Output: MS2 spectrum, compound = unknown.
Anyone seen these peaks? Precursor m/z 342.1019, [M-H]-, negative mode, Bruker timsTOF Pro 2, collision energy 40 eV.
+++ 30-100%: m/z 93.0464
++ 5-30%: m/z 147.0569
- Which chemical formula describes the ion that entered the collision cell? C18H17ClN3O2-
- Write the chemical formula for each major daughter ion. 147.0569 C8H7N2O-; 93.0464 C5H5N2-
- Loss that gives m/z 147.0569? C10H10ClNO
- What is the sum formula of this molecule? C18H18ClN3O2
- What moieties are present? amide; benzene ring; pyridine; aryl chloride
- What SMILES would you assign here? O=C(CCNC(=O)C1(c2ccc(Cl)cc2)CC1)Nc1ccncc1
- Name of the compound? 3-{[1-(4-chlorophenyl)cyclopropyl]formamido}-N-(pyridin-4-yl)propanamide
